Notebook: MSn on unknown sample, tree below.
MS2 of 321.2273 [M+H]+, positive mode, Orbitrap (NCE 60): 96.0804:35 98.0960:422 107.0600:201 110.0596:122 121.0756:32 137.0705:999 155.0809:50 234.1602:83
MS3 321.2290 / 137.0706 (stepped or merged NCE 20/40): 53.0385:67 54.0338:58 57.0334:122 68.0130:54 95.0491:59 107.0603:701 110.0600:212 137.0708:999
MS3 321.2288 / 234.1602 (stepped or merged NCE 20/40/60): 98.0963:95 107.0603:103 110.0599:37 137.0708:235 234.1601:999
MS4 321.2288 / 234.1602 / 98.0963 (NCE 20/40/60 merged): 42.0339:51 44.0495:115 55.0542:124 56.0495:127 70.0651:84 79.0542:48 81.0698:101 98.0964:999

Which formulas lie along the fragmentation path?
C17H29N4O2+, minus C10H20N2O gives C7H9N2O+
C17H29N4O2+, minus C4H9NO gives C13H20N3O+, minus C7H8N2O gives C6H12N+
Deduce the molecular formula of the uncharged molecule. C17H28N4O2
SMILES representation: C1CCN(Cc2n[nH]c3c2COCC3)C(CN2CCOCC2)C1
